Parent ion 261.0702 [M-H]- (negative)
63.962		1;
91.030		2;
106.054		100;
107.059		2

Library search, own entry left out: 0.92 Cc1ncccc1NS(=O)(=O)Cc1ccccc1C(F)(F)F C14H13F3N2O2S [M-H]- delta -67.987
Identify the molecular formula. C13H14N2O2S
Exercise: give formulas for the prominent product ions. 106.054 C6H6N2-
Identify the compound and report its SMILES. Cc1ccncc1NS(=O)(=O)Cc1ccccc1
Which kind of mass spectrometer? Bruker timsTOF Pro 2
Energy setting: 40 eV
Collision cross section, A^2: 156.2
